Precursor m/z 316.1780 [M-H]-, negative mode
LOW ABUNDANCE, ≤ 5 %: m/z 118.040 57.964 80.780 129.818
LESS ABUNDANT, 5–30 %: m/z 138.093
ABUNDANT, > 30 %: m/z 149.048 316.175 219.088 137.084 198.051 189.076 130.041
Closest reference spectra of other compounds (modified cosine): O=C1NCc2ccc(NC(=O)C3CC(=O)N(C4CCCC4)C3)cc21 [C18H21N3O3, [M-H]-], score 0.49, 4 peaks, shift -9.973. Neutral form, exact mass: 317.1852. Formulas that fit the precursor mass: C16H23N5O2 (+0.3 ppm), C16H31NOS2 (+1.8 ppm), C11H26F3N5S (-2.6 ppm), C15H27NO6 (+4.5 ppm); 14 CHNOPSFCl formulas within 10 ppm. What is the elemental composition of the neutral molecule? C16H23N5O2. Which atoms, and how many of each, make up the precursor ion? C16H22N5O2-. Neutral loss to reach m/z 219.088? C6H11N. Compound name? 1-cyclopentyl-N-[4-(dimethylamino)pyrimidin-5-yl]-5-oxopyrrolidine-3-carboxamide. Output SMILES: CN(C)c1ncncc1NC(=O)C1CC(=O)N(C2CCCC2)C1. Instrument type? Bruker timsTOF Pro 2. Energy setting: 40 eV. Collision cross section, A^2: 190.6.
